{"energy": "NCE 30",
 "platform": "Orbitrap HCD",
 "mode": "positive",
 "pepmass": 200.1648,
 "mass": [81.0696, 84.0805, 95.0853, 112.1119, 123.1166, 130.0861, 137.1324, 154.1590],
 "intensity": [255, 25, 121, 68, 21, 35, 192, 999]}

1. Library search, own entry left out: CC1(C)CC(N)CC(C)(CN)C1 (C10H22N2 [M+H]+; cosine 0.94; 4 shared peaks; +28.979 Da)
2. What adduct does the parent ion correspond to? [M+H]+
3. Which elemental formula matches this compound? C11H21NO2
4. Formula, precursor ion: C11H22NO2+
5. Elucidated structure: CC1CCC(C(C)C)C(N)(C(=O)O)C1
